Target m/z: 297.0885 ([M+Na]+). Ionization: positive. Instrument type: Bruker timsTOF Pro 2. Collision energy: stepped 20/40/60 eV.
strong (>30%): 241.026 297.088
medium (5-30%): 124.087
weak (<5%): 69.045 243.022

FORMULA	C11H18N2O4S
FRAGMENTS	241.026 C7H10N2NaO4S+
GROUPS	amide; sulfone
SMILES	c1(C(=O)NCCS(=O)(=O)C(C)(C)C)cc(C)no1
NAME	3-methyl-N-[2-(2-methylpropane-2-sulfonyl)ethyl]-1,2-oxazole-5-carboxamide
